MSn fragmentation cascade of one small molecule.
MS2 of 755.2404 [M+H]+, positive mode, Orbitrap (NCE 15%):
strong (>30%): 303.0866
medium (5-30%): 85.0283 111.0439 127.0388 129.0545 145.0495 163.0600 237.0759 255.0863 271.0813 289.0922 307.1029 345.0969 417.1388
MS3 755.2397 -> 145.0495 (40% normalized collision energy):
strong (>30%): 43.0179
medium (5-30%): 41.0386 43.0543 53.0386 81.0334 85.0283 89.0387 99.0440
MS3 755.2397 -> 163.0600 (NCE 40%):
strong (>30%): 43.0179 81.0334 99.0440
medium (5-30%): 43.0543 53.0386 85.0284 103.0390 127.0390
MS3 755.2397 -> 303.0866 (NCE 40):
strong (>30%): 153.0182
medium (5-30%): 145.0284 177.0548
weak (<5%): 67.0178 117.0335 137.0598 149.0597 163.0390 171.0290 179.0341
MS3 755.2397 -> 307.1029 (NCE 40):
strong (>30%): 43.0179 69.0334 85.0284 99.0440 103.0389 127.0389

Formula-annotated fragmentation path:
C34H43O19+ -(C28H34O15)-> C6H9O4+
C34H43O19+ -(C28H32O14)-> C6H11O5+
C34H43O19+ -(C18H28O13)-> C16H15O6+
C34H43O19+ -(C22H24O10)-> C12H19O9+
Formula: C34H42O19
Class: Flavonoid glycosides
Smiles: COc1cc(C2CC(=O)c3c(O)cc(OC4OC(COC(=O)CC(C)(O)CC(=O)O)C(O)C(O)C4OC4OC(C)C(O)C(O)C4O)cc3O2)ccc1O
